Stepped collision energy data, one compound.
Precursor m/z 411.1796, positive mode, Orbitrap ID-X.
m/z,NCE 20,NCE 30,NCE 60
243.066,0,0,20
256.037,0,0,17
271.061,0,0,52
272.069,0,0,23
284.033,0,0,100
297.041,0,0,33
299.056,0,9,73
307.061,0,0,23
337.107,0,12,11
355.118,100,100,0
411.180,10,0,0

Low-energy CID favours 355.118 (C20H19O6+), whereas high-energy CID favours 284.033 (C15H8O6+).
- PRECURSOR_TYPE: [M+H-H2O]+
- What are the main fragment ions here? 355.118 C20H19O6+; 337.107 C20H17O5+; 307.061 C18H11O5+; 299.056 C16H11O6+; 297.041 C16H9O6+; 284.033 C15H8O6+; 272.069 C15H12O5+; 271.061 C15H11O5+
- Elemental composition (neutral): C24H28O7
- What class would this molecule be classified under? Organoheterocyclic compounds > Benzopyrans > 1-benzopyrans
- Which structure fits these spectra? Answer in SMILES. COc1c(O)cc2oc3cc(O)c(CC=C(C)C)c(O)c3c(=O)c2c1CCC(C)(C)O
- Known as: Garcinone d
- Genus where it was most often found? Garcinia
